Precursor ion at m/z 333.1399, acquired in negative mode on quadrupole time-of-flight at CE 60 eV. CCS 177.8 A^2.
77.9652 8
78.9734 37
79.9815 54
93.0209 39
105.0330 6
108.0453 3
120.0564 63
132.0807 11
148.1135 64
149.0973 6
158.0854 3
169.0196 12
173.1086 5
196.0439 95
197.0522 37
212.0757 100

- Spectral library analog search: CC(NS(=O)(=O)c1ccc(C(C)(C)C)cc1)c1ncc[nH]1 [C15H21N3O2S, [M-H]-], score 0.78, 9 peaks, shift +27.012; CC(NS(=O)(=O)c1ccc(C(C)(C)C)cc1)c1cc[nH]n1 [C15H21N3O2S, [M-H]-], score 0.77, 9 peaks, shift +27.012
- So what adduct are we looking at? [M-H]-
- Give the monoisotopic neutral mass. 334.1463
- Possible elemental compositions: C16H22N4O2S (+2.5 ppm), C15H27ClN2O2S (-3.0 ppm), C13H26N4O2S2 (-7.6 ppm); 55 CHNOPSFCl formulas within 10 ppm
- Composition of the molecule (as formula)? C16H22N4O2S
- Fragment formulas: 212.0757 C10H14NO2S-, 196.0439 C9H10NO2S-, 120.0564 C6H6N3-, 93.0209 C3HN4-, 79.9815 H2NO2S-
- What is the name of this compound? 3,4-diethyl-N-[1-(4H-1,2,4-triazol-3-yl)cyclobutyl]benzene-1-sulfonamide
- What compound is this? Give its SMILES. CCc1ccc(S(=O)(=O)NC2(c3nnc[nH]3)CCC2)cc1CC
